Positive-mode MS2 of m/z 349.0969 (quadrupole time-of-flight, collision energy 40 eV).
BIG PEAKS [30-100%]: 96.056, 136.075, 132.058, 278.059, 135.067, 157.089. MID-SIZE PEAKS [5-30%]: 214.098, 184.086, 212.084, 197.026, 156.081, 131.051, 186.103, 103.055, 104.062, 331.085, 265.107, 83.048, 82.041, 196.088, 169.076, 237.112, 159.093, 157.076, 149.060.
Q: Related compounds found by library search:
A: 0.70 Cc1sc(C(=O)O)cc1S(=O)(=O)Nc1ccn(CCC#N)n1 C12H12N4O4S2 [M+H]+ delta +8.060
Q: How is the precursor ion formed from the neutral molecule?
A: [M+H]+
Q: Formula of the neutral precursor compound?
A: C15H16N4O4S
Q: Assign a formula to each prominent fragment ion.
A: 278.059 C12H12N3O3S+, 132.058 C4H10N3S+, 96.056 C4H6N3+
Q: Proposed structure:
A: CCc1ccc(S(=O)(=O)Nc2ccn(CCC#N)n2)cc1C(=O)O
Q: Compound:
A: 5-{[1-(2-cyanoethyl)-1H-pyrazol-3-yl]sulfamoyl}-2-ethylbenzoic acid
